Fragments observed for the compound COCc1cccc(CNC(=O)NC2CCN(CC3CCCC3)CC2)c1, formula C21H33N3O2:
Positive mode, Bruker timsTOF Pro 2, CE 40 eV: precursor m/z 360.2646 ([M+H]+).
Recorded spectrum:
82.066 (31) (C5H8N+) | 83.086 (85) (C6H11+) | 84.081 (170) (C5H10N+) | 98.097 (388) (C6H12N+) | 105.070 (80) (C8H9+) | 112.113 (66) (C7H14N+) | 127.087 (119) (C6H11N2O+) | 135.081 (35) (C9H11O+) | 164.144 (118) (C11H18N+) | 166.160 (999) (C11H20N+) | 183.186 (95) (C11H23N2+) | 209.165 (482) (C12H21N2O+) | 261.160 (66) (C15H21N2O2+) | 360.265 (47) (C21H34N3O2+)
Ion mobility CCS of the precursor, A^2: 188.1
